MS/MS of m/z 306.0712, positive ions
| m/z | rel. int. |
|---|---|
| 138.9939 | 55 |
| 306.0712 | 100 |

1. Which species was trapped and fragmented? [M+H]+
2. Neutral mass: 305.0641
3. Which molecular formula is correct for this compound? C16H16ClNOS
4. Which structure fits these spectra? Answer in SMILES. O=C(c1ccccc1Cl)N1CCC(c2ccsc2)CC1
5. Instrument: Orbitrap ID-X
6. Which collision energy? NCE 20%
